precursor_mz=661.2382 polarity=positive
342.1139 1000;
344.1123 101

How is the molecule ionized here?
[2M+Na]+
From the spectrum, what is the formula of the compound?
C17H21NO3S
Fragment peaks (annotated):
342.1139 C17H21NNaO3S+
MS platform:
Bruker timsTOF Pro 2
Which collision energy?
stepped 20/40/60 eV
Collision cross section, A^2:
239.0
